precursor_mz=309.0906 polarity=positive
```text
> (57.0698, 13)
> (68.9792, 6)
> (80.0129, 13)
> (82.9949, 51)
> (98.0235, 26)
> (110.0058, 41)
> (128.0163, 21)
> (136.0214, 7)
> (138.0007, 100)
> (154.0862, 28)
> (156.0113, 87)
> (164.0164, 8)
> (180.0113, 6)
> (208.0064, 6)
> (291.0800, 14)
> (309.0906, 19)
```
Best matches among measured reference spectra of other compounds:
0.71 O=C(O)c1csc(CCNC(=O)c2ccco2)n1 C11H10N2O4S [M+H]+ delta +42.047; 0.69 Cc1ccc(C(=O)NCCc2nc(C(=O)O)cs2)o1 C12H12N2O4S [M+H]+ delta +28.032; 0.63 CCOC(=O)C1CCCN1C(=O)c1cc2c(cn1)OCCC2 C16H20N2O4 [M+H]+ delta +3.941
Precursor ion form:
[M+H]+
Which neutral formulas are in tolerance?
C14H16N2O4S (+0.8 ppm), C9H14ClF5N4 (+2.0 ppm), C11H14F2N2O6 (+4.3 ppm); 34 CHNOPSFCl formulas within 5 ppm
So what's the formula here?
C14H16N2O4S
Interpreted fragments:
291.0800 C14H15N2O3S+; 156.0113 C6H6NO2S+; 154.0862 C8H12NO2+; 138.0007 C6H4NOS+; 128.0163 C5H6NOS+; 110.0058 C5H4NS+; 98.0235 C4H4NO2+; 57.0698 C4H9+
Telltale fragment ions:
57.0698 = butyl cation
Annotation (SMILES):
CCCCN1C(=O)CC(Sc2ncccc2C(=O)O)C1=O
MS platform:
Orbitrap ID-X, MSn scans merged into one pseudo-MS2
Which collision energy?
merged NCE 20/30/40/60
